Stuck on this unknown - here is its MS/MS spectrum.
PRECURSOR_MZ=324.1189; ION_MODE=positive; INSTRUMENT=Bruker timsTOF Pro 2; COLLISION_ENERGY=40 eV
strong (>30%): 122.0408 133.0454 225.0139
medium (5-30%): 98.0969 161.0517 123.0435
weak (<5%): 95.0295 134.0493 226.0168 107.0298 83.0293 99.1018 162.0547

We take [M+H]+, so the intact neutral weighs 324.1189 - 1.0073 = 323.1116 Da.
Elemental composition C15H18FN3O2S (+3.9 ppm, RDBE 8), picked from 57 formulas within 10 ppm.
Major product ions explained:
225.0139 C9H6FN2O2S+, loss of C6H13N
161.0517 C9H6FN2+, loss of C6H13NO2S
98.0969 C6H12N+, loss of C9H7FN2O2S
95.0295 C6H4F+, loss of C9H15N3O2S
Everything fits CCC1CCN(S(=O)(=O)c2cnn(-c3ccccc3F)c2)C1, a C15H18FN3O2S molecule.
